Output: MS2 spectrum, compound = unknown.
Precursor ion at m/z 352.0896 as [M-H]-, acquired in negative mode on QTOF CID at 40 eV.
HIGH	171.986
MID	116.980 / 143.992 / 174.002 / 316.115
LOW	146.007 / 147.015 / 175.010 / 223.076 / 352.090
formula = C16H20ClN3O2S
groups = amide; alcohol; tertiary amine; piperazine; thiophene; aryl chloride
smiles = CC(O)CN1CCN(C(=O)c2c[nH]cc2-c2ccc(Cl)s2)CC1
